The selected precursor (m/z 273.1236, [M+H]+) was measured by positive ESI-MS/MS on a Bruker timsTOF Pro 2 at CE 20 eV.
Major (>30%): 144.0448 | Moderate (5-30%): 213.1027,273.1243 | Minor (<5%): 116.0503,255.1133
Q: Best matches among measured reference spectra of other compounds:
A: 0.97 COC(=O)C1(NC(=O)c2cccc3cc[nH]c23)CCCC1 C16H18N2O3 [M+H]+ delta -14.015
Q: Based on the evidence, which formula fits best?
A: C15H16N2O3
Q: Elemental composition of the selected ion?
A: C15H17N2O3+
Q: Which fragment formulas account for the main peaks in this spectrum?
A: 255.1133 C15H15N2O2+; 213.1027 C13H13N2O+; 144.0448 C9H6NO+; 116.0503 C8H6N+
Q: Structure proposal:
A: O=C(O)CC1CCCN1C(=O)c1cccc2cc[nH]c12
